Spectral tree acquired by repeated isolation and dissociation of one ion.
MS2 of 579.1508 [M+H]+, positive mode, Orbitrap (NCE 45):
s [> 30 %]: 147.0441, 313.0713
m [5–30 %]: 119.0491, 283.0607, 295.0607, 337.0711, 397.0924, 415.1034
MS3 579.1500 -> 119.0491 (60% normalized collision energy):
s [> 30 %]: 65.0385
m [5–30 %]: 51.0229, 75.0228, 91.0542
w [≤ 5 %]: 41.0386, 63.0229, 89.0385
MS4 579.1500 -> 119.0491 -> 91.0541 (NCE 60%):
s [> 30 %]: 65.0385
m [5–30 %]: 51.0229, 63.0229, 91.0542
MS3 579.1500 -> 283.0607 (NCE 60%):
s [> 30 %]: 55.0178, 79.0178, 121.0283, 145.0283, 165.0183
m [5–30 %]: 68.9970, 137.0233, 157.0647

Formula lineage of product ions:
C30H27O12+ -(C22H20O11)-> C8H7O+ -(CO)-> C7H7+
C30H27O12+ -(C14H16O7)-> C16H11O5+
{"formula": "C30H26O12", "class": "Phenylpropanoids and polyketides > Flavonoids", "np_class": "Shikimates and Phenylpropanoids; Flavonoids", "name": "Vitexin 2''-O-p-coumarate", "smiles": "O=C(C=Cc1ccc(O)cc1)OC1C(c2c(O)cc(O)c3c(=O)cc(-c4ccc(O)cc4)oc23)OC(CO)C(O)C1O"}
